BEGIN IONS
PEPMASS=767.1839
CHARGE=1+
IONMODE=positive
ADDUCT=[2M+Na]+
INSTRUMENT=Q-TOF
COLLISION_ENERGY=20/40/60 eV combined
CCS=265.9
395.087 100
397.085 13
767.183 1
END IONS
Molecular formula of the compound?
C19H20N2O2S2
